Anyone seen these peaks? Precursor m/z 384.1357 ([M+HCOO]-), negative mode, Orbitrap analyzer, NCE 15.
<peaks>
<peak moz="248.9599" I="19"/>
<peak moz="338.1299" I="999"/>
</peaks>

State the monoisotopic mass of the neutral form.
339.1372
Which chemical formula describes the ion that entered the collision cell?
C23H18N3O3-
Formula:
C22H17N3O
Unsaturation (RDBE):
16
Groups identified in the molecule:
amide; benzene ring
Which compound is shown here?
N-(2,3-diphenyl-6-quinoxalinyl)acetamide
Inferred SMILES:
CC(=O)Nc1ccc2nc(-c3ccccc3)c(-c3ccccc3)nc2c1
